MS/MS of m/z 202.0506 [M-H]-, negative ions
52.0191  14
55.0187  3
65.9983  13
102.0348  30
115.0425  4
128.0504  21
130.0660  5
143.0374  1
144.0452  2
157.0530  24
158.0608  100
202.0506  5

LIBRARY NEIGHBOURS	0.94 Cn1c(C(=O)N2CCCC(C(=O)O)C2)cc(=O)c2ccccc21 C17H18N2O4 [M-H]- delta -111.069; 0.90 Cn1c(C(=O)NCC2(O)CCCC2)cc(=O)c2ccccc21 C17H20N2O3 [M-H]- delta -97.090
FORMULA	C11H9NO3
PRECURSOR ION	C11H8NO3-
FRAGMENTS	158.0608 C10H8NO-, 157.0530 C10H7NO-, 128.0504 C9H6N-
SMILES	Cn1c(C(=O)O)cc(=O)c2ccccc21
INSTRUMENT	Orbitrap ID-X, MSn scans merged into one pseudo-MS2
COLLISION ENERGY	stepped or merged NCE 15/20/40/60
